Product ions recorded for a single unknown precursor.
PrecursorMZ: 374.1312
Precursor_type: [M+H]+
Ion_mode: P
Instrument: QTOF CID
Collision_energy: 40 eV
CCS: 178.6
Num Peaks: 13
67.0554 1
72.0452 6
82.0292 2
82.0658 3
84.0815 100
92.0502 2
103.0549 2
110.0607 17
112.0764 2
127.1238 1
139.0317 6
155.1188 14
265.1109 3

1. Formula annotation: C16H24ClN3O3S
2. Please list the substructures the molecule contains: sulfonamide, urea, benzene ring, piperidine, aryl chloride
3. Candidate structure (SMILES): CN(C)S(=O)(=O)C1CCCN(C(=O)NCCc2cccc(Cl)c2)C1
4. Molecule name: N-[2-(3-chlorophenyl)ethyl]-3-(dimethylsulfamoyl)piperidine-1-carboxamide
